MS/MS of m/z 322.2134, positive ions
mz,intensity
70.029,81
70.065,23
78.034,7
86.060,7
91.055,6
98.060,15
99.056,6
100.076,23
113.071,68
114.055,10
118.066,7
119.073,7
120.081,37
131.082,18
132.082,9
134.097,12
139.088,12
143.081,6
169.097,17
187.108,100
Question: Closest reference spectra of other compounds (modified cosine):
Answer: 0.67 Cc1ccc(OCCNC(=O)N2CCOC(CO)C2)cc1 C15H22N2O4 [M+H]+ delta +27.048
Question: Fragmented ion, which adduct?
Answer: [M+H]+
Question: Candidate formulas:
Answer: C17H27N3O3 (+2.7 ppm), C15H24FN7 (-5.0 ppm), C11H28N7O2P (+6.0 ppm); 15 CHNOPSFCl formulas within 10 ppm
Question: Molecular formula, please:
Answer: C17H27N3O3
Question: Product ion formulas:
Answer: 187.108 C8H15N2O3+; 169.097 C8H13N2O2+; 131.082 C5H11N2O2+; 120.081 C8H10N+; 113.071 C5H9N2O+; 100.076 C5H10NO+; 70.065 C4H8N+; 70.029 C3H4NO+
Question: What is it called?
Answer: (3S)-N-{2-[ethyl(2-methylphenyl)amino]ethyl}-3-(hydroxymethyl)morpholine-4-carboxamide
Question: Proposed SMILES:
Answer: CCN(CCNC(=O)N1CCOCC1CO)c1ccccc1C
Question: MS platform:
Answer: Bruker timsTOF Pro 2
Question: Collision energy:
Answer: 60 eV
Question: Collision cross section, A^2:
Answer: 175.9
